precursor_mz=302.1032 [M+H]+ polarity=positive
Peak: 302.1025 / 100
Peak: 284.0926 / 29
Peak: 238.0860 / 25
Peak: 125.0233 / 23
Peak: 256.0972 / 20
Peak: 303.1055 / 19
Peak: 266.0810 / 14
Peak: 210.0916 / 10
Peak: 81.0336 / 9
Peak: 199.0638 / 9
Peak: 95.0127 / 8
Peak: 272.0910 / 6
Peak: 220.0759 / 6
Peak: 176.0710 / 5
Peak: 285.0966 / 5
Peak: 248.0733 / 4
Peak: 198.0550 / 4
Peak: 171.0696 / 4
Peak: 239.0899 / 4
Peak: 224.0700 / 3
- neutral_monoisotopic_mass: 301.0950
- Candidate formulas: C9H13ClFN9 (-2.4 ppm), C16H15NO5 (+3.0 ppm), C11H24ClNO2S2 (+7.4 ppm), C9H12FN7O4 (+8.1 ppm); 37 CHNOPSFCl formulas within 10 ppm
- Which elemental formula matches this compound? C16H15NO5
- Formula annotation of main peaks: 284.0926 C16H14NO4+; 266.0810 C16H12NO3+; 256.0972 C15H14NO3+; 238.0860 C15H12NO2+; 125.0233 C6H5O3+
- Propose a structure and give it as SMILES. O=C(Nc1ccc(C2CC2C(=O)O)cc1)c1coc(CO)c1
- Any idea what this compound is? rac-(1R,2R)-2-{4-[5-(hydroxymethyl)furan-3-amido]phenyl}cyclopropane-1-carboxylic acid
- Instrument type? Bruker timsTOF Pro 2
- Collision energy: 20 eV
- CCS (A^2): 179.2
